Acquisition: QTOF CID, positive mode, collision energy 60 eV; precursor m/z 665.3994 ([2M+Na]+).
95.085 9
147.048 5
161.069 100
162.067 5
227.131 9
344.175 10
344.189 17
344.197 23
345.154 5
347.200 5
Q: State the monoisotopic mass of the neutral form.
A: 321.2052
Q: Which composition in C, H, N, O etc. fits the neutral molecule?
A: C17H27N3O3
Q: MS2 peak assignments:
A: 162.067 C8H8N3O+; 161.069 C7H10N2NaO+; 95.085 C7H11+
Q: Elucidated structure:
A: COc1ccc(C)nc1NC(=O)NCC1CC(C)(C)OC1(C)C
